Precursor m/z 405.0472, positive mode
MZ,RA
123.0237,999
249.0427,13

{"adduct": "[M+H]+", "formula": "C19H14ClFN2O3S", "fragments": "123.0237 C7H4FO+", "smiles": "COc1ccc(-n2ccnc(SCC(=O)c3ccc(F)cc3)c2=O)cc1Cl", "instrument": "Orbitrap ID-X", "collision_energy": "NCE 30%"}
